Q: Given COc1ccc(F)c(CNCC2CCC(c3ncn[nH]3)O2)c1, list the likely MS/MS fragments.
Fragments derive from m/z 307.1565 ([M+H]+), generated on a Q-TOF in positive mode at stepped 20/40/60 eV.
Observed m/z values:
83.030   8, 91.055   5, 96.039   9, 108.056   3, 109.045   29, 110.058   3, 124.032   2, 134.072   3, 139.056   88, 152.083   13, 289.147   2, 290.134   2, 307.157   100
